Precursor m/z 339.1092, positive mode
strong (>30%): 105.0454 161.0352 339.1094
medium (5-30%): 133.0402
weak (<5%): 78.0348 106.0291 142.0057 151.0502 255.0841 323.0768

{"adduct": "[M+H]+", "formula": "C17H14N4O4", "smiles": "COc1ccc(-c2noc(-c3cccc4[nH]c(=O)[nH]c34)n2)cc1OC", "name": "4-[3-(3,4-dimethoxyphenyl)-1,2,4-oxadiazol-5-yl]-2,3-dihydro-1H-1,3-benzodiazol-2-one", "instrument": "Bruker timsTOF Pro 2", "collision_energy": "stepped 20/40/60 eV", "ccs": "179.9"}
